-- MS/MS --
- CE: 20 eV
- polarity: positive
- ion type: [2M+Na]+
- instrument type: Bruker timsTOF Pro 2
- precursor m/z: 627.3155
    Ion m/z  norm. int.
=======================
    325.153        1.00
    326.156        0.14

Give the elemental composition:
C17H22N2O3
Assign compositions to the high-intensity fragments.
325.153 C17H22N2NaO3+
What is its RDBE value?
8
